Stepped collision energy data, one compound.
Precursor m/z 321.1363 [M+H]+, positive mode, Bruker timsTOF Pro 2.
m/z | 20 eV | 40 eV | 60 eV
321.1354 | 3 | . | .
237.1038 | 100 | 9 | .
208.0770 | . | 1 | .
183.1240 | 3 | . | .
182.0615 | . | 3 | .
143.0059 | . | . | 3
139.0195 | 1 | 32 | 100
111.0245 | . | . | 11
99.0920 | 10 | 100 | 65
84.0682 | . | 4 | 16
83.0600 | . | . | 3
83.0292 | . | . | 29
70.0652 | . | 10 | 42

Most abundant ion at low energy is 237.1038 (C12H14FN2O2+); at high energy it is 139.0195 (C7H4FO2+).
{"fragments": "237.1038 C12H14FN2O2+; 139.0195 C7H4FO2+; 111.0245 C6H4FO+; 99.0920 C5H11N2+; 84.0682 C4H8N2+; 83.0292 C5H4F+; 70.0652 C4H8N+", "formula": "C15H17FN4O3", "smiles": "Cc1noc(CN2CCN(C(=O)c3c(O)cccc3F)CC2)n1"}
